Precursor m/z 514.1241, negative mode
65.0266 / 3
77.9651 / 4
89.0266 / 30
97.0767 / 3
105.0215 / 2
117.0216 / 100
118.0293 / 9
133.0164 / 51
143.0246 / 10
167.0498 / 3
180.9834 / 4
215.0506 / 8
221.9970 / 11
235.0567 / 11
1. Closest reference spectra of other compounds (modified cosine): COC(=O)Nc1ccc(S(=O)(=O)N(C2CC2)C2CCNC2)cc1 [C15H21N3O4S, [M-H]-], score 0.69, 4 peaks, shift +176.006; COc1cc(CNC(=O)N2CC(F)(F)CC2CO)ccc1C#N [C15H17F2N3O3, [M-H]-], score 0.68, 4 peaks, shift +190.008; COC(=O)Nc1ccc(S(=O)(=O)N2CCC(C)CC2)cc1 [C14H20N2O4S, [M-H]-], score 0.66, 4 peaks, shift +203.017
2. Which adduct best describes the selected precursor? [M-H]-
3. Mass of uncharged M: 515.1326
4. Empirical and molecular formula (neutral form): C25H23F2N3O5S
5. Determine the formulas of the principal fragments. 118.0293 C7H4NO-, 117.0216 C7H3NO-, 97.0767 C5H9N2-, 89.0266 C6H3N-, 77.9651 NO2S-, 65.0266 C4H3N-
6. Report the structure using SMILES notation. CC(C)(C)NC(=O)NS(=O)(=O)c1cc(C#N)ccc1Oc1cccc(-c2ccc(OC(F)F)cc2)c1
7. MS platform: Orbitrap ID-X
8. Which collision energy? NCE 60
